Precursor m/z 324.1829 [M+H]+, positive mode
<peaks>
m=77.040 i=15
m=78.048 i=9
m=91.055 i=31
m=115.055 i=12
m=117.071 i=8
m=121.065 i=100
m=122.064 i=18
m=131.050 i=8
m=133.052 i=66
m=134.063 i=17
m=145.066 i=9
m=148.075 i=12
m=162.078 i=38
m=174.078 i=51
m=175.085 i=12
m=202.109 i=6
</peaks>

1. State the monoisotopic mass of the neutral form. 323.1746
2. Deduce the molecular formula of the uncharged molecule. C18H21N5O
3. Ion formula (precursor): C18H22N5O+
4. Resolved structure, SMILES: COc1ccc(CC2CCCN2c2ncnc3c2cnn3C)cc1
5. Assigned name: 2-[(4-methoxyphenyl)methyl]-1-{1-methyl-1H-pyrazolo[3,4-d]pyrimidin-4-yl}pyrrolidine
6. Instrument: Bruker timsTOF Pro 2
7. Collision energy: 60 eV
